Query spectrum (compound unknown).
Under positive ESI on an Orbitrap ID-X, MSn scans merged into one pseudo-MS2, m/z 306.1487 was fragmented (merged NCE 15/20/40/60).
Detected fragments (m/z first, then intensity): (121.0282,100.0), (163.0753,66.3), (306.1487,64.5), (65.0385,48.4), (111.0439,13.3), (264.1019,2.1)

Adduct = [M+H]+
Formula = C20H19NO2
Smiles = C(C)(C)Oc1ccc(C(=O)Nc2ccc3ccccc3c2)cc1
Name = 4-isopropoxy-N-(2-naphthyl)benzamide
